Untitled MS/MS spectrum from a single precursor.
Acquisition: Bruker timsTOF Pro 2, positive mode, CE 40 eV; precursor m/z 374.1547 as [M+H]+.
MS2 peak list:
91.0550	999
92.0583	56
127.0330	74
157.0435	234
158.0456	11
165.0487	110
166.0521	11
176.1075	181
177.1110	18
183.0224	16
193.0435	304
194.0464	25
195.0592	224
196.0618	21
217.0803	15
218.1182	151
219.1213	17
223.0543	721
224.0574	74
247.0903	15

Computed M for [M+H]+: 374.1547 - 1.0073 = 373.1474
82 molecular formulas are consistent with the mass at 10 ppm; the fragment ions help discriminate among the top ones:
C16H24FN3O4S +0.7 ppm, 66%
C14H26F2NO6P +2.3 ppm, 58%
C10H28N7O2PS2 -2.5 ppm, 56%
C10H25FN7O3PS +3.5 ppm, 55%
C19H23N3O3S +3.8 ppm, 65%
Equal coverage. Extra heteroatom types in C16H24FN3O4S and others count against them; C19H23N3O3S stands (+3.8 ppm, RDBE 10).
Given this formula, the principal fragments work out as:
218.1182 C13H16NO2+, loss of C6H8N2OS
195.0592 C9H11N2OS+, loss of C10H13NO2
193.0435 C9H9N2OS+, loss of C10H15NO2
176.1075 C11H14NO+, loss of C8H10N2O2S
165.0487 C8H9N2S+, loss of C11H15NO3
157.0435 C6H9N2OS+, loss of C13H15NO2
127.0330 C5H7N2S+, loss of C14H17NO3
91.0550 C7H7+, loss of C12H17N3O3S; benzyl/tropylium
The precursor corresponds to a C19H23N3O3S species with structure O=C(CC1CN(Cc2ccccc2)CCO1)Nc1nc2c(s1)COCC2.
A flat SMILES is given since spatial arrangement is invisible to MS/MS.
